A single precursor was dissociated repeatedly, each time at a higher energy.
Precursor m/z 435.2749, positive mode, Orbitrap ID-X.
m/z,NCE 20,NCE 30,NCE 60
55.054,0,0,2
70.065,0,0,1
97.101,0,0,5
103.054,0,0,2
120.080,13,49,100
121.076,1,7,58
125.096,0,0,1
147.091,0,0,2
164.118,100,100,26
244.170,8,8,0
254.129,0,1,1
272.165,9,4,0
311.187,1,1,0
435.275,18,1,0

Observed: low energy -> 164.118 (C9H14N3+) base peak; high energy -> 120.080 (C8H10N+) base peak.
Precursor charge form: [M+H]+. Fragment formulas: 164.118 C9H14N3+, 121.076 C7H9N2+, 120.080 C8H10N+. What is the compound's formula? C26H34N4O2. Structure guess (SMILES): O=C(CC1CCCCC1)NC(Cc1ccccc1)C(=O)N1CCN(c2ccccn2)CC1. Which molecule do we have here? 2-CYCLOHEXYL-N-{1-OXO-3-PHENYL-1-[4-(PYRIDIN-2-YL)PIPERAZIN-1-YL]PROPAN-2-YL}ACETAMIDE.
